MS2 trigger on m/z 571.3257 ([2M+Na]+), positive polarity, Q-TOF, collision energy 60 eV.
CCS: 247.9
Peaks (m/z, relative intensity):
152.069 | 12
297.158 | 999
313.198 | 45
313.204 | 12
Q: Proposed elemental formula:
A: C16H22N2O2
Q: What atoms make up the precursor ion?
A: C32H44N4NaO4+
Q: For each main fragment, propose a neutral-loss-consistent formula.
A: 297.158 C16H22N2NaO2+
Q: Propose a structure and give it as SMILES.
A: C(Oc1cccc(C)c1)C(=O)N1CCN2CCCC2C1
